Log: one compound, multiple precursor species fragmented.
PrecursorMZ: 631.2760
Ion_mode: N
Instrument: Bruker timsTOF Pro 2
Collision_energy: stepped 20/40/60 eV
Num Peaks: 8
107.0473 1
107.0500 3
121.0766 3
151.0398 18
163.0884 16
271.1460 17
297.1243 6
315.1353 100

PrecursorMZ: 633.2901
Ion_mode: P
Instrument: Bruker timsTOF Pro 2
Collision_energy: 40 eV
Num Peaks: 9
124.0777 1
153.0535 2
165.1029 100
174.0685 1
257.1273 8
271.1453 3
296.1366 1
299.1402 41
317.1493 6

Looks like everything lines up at 316.1416 from 631.2760 as [2M-H]-; 316.1414 from 633.2901 as [2M+H]+ neutral.
1. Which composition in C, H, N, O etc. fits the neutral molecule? C17H20N2O4
2. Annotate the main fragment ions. from the [2M-H]- precursor, 315.1353 C17H19N2O4-, 297.1243 C17H17N2O3-, 271.1460 C16H19N2O2-, 163.0884 C9H11N2O-, 151.0398 C8H7O3-
3. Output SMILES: CC(=O)Nc1cc(NC(=O)C2CC=CCC2C(=O)O)ccc1C
